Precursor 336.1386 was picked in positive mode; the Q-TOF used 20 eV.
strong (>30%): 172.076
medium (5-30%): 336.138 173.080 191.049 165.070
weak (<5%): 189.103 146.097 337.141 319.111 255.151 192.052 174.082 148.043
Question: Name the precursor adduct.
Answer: [M+H]+
Question: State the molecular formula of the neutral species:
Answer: C16H21N3O3S
Question: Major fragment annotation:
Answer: 319.111 C16H19N2O3S+; 189.103 C11H13N2O+; 172.076 C11H10NO+; 146.097 C10H12N+
Question: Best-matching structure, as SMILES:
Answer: Cc1ccc2[nH]c(C(=O)N3CCCC3CS(N)(=O)=O)cc2c1C
